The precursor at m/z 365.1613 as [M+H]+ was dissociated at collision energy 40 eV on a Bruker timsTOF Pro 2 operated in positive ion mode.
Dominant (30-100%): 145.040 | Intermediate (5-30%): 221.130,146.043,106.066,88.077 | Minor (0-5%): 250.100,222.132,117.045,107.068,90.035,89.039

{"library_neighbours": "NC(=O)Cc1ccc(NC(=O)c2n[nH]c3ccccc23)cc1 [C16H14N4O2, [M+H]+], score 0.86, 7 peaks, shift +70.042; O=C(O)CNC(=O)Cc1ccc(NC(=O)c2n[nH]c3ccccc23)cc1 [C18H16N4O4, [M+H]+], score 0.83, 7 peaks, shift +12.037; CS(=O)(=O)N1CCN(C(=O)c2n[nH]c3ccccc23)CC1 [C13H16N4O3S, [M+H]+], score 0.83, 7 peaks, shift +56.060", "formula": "C20H20N4O3", "fragments": "145.040 C8H5N2O+; 106.066 C7H8N+; 88.077 C4H10NO+", "smiles": "c12ccccc1c(C(=O)Nc1ccc(CC(=O)N3CCOCC3)cc1)n[nH]2", "name": "N-{4-[2-(morpholin-4-yl)-2-oxoethyl]phenyl}-1H-indazole-3-carboxamide"}
